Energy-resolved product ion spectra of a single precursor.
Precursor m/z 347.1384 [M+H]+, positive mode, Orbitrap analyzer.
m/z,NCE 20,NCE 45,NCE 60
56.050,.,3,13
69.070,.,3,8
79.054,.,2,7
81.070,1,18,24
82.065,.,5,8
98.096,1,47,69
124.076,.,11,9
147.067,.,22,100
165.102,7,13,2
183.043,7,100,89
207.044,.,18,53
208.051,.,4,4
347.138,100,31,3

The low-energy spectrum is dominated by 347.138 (C16H20ClN6O+), the high-energy spectrum by 147.067 (C7H7N4+).
formula: C16H19ClN6O
smiles: CC1CCN(C(=O)CC#N)CC1N(C)c1nc(Cl)nc2[nH]ccc12
